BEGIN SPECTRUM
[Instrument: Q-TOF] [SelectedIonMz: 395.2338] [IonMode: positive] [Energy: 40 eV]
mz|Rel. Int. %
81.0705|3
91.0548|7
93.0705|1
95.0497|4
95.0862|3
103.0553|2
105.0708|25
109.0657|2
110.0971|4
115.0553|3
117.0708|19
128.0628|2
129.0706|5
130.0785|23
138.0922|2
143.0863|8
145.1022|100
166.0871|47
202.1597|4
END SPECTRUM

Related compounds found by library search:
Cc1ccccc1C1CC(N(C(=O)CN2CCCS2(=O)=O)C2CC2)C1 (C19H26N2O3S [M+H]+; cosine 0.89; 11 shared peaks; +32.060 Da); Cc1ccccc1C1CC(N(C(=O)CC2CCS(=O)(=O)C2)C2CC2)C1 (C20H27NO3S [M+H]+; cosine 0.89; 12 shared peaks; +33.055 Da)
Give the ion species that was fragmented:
[M+H]+
What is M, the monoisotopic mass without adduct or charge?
394.2256
What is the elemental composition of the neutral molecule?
C24H30N2O3
Annotate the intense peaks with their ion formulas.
166.0871 C9H12NO2+; 145.1022 C11H13+; 105.0708 C8H9+
Structure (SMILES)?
Cc1ccccc1C1CC(N(C(=O)CN2C(=O)C3CCCCC3C2=O)C2CC2)C1
